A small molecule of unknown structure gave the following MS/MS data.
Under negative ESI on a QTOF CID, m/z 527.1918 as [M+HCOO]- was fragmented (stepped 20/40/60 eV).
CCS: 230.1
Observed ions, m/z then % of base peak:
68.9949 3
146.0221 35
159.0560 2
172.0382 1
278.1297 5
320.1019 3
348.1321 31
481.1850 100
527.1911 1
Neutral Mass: 482.1930
Formula: C26H25F3N4O2
Rdbe: 15
Groups: amide, tertiary amine, benzene ring, pyridine, piperazine, trifluoromethyl
Smiles: O=C(NCc1ccccc1)C(c1ccccc1)N1CCN(C(=O)c2cccnc2C(F)(F)F)CC1
Name: N-benzyl-2-phenyl-2-{4-[2-(trifluoromethyl)pyridine-3-carbonyl]piperazin-1-yl}acetamide
